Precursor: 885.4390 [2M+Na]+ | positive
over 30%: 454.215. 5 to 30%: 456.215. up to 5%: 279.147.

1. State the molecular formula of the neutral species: C23H33N3O3S
2. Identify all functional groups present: sulfonamide; benzene ring; pyrrolidine
3. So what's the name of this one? N-cyclohexyl-N-methyl-2-[4-phenyl-5-(propan-2-yl)-1,3-oxazol-2-yl]pyrrolidine-1-sulfonamide
4. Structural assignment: CC(C)c1oc(C2CCCN2S(=O)(=O)N(C)C2CCCCC2)nc1-c1ccccc1
5. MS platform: Bruker timsTOF Pro 2
6. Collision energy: 60 eV
7. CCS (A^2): 288.6
